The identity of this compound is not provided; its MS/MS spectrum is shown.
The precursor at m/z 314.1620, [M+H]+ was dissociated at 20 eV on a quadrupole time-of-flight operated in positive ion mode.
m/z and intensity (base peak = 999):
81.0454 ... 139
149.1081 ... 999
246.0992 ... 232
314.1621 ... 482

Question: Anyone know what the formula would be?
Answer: C16H19N5O2
Question: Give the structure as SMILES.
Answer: CCn1cc(C#N)c(=O)n(Cc2ccn(C3CCCC3)n2)c1=O
